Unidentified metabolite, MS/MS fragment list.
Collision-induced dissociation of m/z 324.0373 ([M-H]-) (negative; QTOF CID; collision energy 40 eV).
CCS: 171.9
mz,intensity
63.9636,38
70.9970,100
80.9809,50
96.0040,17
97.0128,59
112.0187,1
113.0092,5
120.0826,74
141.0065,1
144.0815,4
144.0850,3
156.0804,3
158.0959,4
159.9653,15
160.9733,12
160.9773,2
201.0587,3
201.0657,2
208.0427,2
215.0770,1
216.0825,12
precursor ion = C14H14NO4S2-
formula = C14H15NO4S2
rdbe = 8
smiles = Cc1ccc(NS(=O)(=O)c2cc(C)c(C(=O)O)s2)c(C)c1
name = 5-[(2,4-dimethylphenyl)sulfamoyl]-3-methylthiophene-2-carboxylic acid
